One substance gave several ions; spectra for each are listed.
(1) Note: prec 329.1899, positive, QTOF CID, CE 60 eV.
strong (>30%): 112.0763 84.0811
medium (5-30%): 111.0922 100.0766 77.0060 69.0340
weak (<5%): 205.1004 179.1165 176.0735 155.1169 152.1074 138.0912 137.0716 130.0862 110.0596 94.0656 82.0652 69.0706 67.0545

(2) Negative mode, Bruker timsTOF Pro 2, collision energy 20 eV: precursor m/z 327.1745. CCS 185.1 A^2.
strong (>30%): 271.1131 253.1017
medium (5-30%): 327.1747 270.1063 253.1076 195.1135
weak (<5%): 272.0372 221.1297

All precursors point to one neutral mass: 328.1826 from 329.1899 as [M+H]+; 328.1818 from 327.1745 as [M-H]-.
- What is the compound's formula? C16H28N2O3S
- MS2 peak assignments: from the [M-H]- precursor, 271.1131 C12H19N2O3S-, 270.1063 C12H18N2O3S-, 253.1017 C12H17N2O2S-, 195.1135 C10H15N2O2-
- Which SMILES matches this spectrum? CC(C)(C)S(=O)CCNC(=O)C1CCCN(C(=O)C2CC2)C1
